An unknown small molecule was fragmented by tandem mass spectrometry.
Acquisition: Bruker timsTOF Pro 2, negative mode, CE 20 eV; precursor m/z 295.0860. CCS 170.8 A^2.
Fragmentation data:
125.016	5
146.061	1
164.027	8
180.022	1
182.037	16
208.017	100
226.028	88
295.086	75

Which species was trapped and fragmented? [M-H]-
Assigned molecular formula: C14H17ClN2O3
Functional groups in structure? amide, benzene ring, morpholine, aryl chloride
Write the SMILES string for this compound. Cc1cc(C(=O)NCC(=O)N2CCOCC2)ccc1Cl
Which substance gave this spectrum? 4-chloro-3-methyl-N-[2-(morpholin-4-yl)-2-oxoethyl]benzamide
